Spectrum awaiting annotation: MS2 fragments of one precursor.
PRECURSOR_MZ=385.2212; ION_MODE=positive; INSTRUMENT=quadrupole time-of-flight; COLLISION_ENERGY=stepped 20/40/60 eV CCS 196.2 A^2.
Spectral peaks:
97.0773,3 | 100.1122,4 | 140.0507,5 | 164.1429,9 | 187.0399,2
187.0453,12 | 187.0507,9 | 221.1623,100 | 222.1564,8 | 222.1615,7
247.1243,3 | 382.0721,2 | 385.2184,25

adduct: [M+Na]+
formula: C19H30N4O3
groups: alcohol; tertiary amine; urea; pyridine; piperidine
smiles: CCn1cccc(NC(=O)NC2CCN(C3CCCCC3O)CC2)c1=O
name: 3-(1-ethyl-2-oxo-1,2-dihydropyridin-3-yl)-1-[1-(2-hydroxycyclohexyl)piperidin-4-yl]urea
